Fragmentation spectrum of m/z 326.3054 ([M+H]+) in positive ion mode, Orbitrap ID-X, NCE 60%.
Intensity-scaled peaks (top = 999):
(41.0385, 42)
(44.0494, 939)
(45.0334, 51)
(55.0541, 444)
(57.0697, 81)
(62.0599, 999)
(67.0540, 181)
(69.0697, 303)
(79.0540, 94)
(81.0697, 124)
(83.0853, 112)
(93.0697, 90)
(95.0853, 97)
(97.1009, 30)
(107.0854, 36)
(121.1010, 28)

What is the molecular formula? C20H39NO2. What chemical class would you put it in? Amines. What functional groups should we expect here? amide; alcohol; long alkyl chain. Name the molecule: n-oleoylethanolamine. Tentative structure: CCCCCCCCC=CCCCCCCCC(=O)NCCO.
